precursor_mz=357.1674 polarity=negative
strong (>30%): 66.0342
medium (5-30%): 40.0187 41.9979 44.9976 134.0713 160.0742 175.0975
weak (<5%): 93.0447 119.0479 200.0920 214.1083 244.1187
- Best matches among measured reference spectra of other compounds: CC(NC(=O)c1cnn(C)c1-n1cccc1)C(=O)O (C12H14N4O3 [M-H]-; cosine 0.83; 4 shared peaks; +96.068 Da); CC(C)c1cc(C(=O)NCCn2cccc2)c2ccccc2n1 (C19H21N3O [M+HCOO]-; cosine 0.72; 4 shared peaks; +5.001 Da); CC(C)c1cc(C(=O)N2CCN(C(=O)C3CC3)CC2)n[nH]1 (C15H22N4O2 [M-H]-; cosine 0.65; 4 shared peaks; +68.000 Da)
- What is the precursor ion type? [M+HCOO]-
- Formulas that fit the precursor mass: C16H20N6O (-2.1 ppm), C13H26F2N2O2S (+2.9 ppm), C13H29O6P (-3.1 ppm), C18H29ClS (+4.3 ppm); 16 CHNOPSFCl formulas within 5 ppm
- Best-fit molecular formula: C16H20N6O
- Translate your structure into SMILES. c1cccn1CCNC(=O)c1cc(-c2c(C)nn(C)c2C)n[nH]1
- MS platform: Orbitrap ID-X
- Energy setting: NCE 60%
